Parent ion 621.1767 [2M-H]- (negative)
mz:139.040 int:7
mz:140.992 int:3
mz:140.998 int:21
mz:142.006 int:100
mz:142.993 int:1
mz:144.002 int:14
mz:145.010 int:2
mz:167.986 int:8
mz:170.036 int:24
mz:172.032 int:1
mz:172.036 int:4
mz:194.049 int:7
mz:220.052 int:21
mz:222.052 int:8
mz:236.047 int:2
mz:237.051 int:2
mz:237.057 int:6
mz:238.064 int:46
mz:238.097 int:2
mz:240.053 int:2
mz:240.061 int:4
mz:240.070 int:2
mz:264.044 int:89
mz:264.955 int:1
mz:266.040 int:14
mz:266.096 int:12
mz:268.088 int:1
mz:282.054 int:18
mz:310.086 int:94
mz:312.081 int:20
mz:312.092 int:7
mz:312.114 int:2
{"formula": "C15H18ClNO4", "precursor_ion": "C30H35Cl2N2O8-", "smiles": "CCOc1cc(Cl)ccc1NC(=O)C1CCC(C(=O)O)C1", "instrument": "Bruker timsTOF Pro 2", "collision_energy": "60 eV", "ccs": "234.5"}
